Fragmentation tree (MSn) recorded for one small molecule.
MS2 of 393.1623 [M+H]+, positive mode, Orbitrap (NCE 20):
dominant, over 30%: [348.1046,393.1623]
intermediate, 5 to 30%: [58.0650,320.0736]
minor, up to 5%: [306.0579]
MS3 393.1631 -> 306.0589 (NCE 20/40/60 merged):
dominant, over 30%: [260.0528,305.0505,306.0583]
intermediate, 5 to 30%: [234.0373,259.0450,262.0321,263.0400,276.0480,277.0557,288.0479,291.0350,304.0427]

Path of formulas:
C23H25N2O2S+ -(C5H13N)-> C18H12NO2S+
Question: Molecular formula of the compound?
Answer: C23H24N2O2S
Question: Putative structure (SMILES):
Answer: c1cc2c(s1)c(=O)[nH]c1c(C)cc(O)c(-c3ccc(C(C)CN(C)C)cc3)c12
